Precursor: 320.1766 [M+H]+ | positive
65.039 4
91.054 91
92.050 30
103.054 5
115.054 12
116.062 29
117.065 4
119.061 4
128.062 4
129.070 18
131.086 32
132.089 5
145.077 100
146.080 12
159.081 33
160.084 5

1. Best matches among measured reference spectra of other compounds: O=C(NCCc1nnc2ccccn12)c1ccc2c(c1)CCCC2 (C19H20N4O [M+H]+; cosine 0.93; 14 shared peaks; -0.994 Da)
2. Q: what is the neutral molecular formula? C20H21N3O
3. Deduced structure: O=C(NCCc1nc2ccccc2[nH]1)c1ccc2c(c1)CCCC2
4. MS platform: Bruker timsTOF Pro 2
5. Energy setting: 60 eV
6. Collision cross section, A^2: 185.3
